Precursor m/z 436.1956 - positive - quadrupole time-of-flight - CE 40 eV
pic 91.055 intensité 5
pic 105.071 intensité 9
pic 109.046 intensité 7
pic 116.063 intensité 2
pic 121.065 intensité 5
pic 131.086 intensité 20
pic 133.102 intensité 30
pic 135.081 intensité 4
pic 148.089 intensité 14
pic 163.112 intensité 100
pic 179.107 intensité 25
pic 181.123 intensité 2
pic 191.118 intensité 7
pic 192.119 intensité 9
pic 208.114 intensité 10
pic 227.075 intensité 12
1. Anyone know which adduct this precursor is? [M+H]+
2. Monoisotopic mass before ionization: 435.1880
3. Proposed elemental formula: C23H30FNO4S
4. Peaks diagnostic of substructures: 109.046 = fluorobenzyl
5. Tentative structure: COc1cc(C)c(S(=O)(=O)N2CCC(CO)(Cc3ccc(F)cc3)C2)cc1C(C)C
